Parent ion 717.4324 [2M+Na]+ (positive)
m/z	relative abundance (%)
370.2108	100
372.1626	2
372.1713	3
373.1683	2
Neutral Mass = 347.2209
Formula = C19H29N3O3
Instrument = Bruker timsTOF Pro 2
Collision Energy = 40 eV
Ccs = 265.2
